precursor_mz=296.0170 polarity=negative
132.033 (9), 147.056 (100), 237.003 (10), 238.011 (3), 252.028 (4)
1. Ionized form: [M-H]-
2. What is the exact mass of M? 297.0242
3. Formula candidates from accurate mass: C11H11N3O3S2 (+0.3 ppm), C8H9F2N3O5S (+4.0 ppm), C7H12Cl2F3N3O2 (-5.4 ppm); 61 CHNOPSFCl formulas within 10 ppm
4. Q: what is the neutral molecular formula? C11H11N3O3S2
5. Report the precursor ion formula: C11H10N3O3S2-
6. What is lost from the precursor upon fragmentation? CO2 (carbon dioxide) to 252.028
7. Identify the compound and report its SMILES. COc1cccc(Nc2nnc(SCC(=O)O)s2)c1
8. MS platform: Bruker timsTOF Pro 2
9. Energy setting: 20 eV
10. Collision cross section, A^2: 165.5
